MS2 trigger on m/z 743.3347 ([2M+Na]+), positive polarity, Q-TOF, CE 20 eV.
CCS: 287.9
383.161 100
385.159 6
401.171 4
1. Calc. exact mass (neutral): 360.1717
2. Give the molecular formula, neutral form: C19H25ClN4O
3. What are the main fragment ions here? 383.161 C19H25ClN4NaO+
